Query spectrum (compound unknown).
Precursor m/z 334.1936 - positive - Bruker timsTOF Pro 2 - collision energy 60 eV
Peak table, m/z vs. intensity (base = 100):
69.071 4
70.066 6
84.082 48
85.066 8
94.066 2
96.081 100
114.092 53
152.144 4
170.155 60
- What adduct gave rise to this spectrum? [M+H]+
- Identify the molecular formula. C18H24FN3O2
- Propose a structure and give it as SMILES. CC(C)(O)CCN1CCCCC1c1nnc(-c2ccccc2F)o1
